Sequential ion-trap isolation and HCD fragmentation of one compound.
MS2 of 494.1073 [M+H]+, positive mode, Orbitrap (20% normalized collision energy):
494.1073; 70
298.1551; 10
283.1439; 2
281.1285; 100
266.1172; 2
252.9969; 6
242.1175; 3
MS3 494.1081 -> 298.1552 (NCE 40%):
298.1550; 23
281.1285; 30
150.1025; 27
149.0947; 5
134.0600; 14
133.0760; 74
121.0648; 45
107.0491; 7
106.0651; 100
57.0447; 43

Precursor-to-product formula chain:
C25H25BrN3O3+ -(C8H5BrO)-> C17H20N3O2+
FORMULA: C25H24BrN3O3
SMILES: COc1ccc(CC(=O)Nc2ccc(C(C)=NNC(=O)Cc3ccc(Br)cc3)cc2)cc1
